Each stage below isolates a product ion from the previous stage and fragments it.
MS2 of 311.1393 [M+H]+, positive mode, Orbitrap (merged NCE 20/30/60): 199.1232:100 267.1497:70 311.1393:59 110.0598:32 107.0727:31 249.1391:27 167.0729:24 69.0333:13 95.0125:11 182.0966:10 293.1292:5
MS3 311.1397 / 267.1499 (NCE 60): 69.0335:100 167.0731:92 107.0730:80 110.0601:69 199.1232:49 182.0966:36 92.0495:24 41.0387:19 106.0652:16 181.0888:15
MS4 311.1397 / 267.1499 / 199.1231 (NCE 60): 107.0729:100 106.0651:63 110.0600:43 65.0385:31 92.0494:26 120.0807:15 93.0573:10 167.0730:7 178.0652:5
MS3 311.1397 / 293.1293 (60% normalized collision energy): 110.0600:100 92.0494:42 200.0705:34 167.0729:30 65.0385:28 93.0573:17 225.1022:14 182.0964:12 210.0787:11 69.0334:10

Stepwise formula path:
C18H19N2O3+, minus CO2 gives C17H19N2O+, minus C4H4O gives C13H15N2+
C18H19N2O3+, minus H2O gives C18H17N2O2+
Based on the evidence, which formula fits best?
C18H18N2O3
Putative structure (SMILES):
Cc1ccc(Cc2ccccn2)cc1NC(=O)C1(C(=O)O)CC1
